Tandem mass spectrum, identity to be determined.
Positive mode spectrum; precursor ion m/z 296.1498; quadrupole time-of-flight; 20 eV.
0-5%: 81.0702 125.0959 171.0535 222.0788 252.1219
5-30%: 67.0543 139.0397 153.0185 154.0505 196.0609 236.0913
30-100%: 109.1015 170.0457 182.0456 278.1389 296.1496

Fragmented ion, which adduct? [M+H]+. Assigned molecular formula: C15H21NO5. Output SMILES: COc1coc(C(=O)NCC2CC(C)OC(C)C2)cc1=O.
